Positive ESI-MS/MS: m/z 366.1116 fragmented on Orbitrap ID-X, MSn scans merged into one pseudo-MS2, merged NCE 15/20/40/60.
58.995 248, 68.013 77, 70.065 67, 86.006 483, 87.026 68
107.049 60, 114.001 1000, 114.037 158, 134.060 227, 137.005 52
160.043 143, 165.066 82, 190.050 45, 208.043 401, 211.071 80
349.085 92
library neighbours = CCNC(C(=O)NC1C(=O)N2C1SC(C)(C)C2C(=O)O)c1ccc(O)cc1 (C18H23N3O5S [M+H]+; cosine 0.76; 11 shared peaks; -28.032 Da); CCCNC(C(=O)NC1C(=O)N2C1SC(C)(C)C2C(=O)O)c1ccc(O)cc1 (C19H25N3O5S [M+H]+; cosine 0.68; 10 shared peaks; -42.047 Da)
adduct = [M+H]+
neutral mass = 365.1045
formula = C16H19N3O5S
precursor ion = C16H20N3O5S+
fragments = 208.043 C10H10NO2S+, 134.060 C8H8NO+, 114.037 C5H8NS+, 114.001 C4H4NOS+, 58.995 C2H3S+
name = amoxicillin
smiles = CC1(C)SC2C(NC(=O)C(N)c3ccc(O)cc3)C(=O)N2C1C(=O)O
reported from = Podophyllum peltatum, Arundo donax
